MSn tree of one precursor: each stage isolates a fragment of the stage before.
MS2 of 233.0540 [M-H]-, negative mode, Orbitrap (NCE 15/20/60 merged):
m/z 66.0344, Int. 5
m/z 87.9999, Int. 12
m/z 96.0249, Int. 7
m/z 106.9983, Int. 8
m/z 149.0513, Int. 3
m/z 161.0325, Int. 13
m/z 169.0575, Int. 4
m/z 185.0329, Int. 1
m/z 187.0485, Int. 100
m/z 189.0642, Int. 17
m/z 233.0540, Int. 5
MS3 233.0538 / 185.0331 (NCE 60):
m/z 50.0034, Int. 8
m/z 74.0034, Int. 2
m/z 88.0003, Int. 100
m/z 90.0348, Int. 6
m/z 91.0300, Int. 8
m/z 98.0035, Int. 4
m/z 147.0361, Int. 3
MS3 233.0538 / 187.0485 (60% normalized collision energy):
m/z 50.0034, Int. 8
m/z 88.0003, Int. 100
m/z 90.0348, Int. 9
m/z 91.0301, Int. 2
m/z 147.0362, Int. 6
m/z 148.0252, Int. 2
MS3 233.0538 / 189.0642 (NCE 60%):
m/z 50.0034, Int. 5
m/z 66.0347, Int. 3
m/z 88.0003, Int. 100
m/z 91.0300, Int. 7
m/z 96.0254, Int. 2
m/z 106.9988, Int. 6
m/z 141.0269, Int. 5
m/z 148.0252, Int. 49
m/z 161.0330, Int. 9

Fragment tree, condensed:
C9H8F3N2O2-, minus CH4O2 gives C8H4F3N2-
C9H8F3N2O2-, minus CH2O2 gives C8H6F3N2-
C9H8F3N2O2-, minus CO2 gives C8H8F3N2-
formula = C9H9F3N2O2
smiles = O=C(O)c1c(C(F)(F)F)nc2n1CCCC2
